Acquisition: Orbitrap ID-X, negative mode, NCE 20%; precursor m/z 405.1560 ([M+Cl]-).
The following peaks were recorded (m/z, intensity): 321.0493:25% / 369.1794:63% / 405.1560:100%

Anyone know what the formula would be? C19H25F3N2O2. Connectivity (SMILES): CCC(C)C(NC(C)=O)C(=O)NC1CC(c2ccc(C(F)(F)F)cc2)C1.
